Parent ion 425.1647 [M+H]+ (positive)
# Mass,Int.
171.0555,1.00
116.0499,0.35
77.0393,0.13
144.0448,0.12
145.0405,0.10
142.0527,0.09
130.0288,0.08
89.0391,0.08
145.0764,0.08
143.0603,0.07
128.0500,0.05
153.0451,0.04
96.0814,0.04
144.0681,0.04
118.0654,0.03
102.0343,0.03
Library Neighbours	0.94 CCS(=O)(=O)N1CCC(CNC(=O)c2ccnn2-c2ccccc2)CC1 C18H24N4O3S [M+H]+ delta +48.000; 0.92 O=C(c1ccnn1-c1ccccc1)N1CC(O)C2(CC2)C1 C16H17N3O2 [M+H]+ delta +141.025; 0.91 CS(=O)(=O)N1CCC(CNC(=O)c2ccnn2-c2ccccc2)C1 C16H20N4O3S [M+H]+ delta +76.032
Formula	C22H24N4O3S
Diagnostic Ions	77.0393 = phenyl
Smiles	O=C(NCC1CCN(S(=O)(=O)c2ccccc2)CC1)c1ccnn1-c1ccccc1
Instrument	Bruker timsTOF Pro 2
Collision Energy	60 eV
Ccs	196.3
